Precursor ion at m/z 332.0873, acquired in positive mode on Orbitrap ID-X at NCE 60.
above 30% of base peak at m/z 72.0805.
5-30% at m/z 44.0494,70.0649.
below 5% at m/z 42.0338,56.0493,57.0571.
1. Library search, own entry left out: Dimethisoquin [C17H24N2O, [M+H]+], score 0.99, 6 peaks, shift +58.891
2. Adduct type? [M+H]+
3. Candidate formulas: C10H20Cl2FN5S (-0.1 ppm), C18H18ClNOS (+0.8 ppm), C9H22N3O4PS2 (+3.3 ppm), C8H19ClN5O5P (-3.7 ppm), C13H18ClF4NS (+4.7 ppm); 35 CHNOPSFCl formulas within 5 ppm
4. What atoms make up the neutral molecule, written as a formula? C18H18ClNOS
5. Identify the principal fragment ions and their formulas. 72.0805 C4H10N+; 70.0649 C4H8N+; 44.0494 C2H6N+
6. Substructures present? tertiary amine; benzene ring; aryl chloride
7. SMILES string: CN(C)CCOC1=Cc2ccccc2Sc2ccc(Cl)cc21
8. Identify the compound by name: zotepine
